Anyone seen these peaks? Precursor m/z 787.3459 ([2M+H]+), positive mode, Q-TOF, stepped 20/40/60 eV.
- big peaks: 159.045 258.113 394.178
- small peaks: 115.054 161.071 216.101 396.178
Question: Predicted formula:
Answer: C22H23N3O4
Question: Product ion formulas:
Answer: 394.178 C22H24N3O4+, 258.113 C15H16NO3+, 159.045 C10H7O2+
Question: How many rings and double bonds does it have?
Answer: 13
Question: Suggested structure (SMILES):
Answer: CCN(CCC(=O)Nc1ccc(C(N)=O)cc1)C(=O)C1=Cc2ccccc2OC1
